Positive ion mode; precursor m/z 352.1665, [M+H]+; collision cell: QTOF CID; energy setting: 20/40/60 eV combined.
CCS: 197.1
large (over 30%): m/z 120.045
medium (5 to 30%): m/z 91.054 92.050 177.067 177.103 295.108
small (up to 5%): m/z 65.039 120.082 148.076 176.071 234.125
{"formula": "C20H21N3O3", "smiles": "O=C(Cc1ccccc1)NCC(=O)Nc1ccc(C(=O)NC2CC2)cc1", "name": "N-cyclopropyl-4-[2-(2-phenylacetamido)acetamido]benzamide"}
